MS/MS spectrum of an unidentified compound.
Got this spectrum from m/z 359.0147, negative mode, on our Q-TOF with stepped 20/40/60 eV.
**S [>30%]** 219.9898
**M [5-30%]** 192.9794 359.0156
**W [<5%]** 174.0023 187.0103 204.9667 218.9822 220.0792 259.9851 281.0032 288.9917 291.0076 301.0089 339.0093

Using [M-H]-, the arithmetic 359.0147 + 1.0073 gives 360.0220 Da for M.
formula_candidates=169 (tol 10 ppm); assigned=C14H11F3N2O2S2; error=+1.6 ppm; rdbe=9
Explained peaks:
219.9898 C10H6NOS2-, loss of C4H4F3NO
204.9667 C9H3NOS2-, loss of C5H7F3NO
We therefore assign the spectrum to c1(C)nc2c(cc(OCC(=O)NCC(F)(F)F)c3ccsc32)s1, a compound of formula C14H11F3N2O2S2.
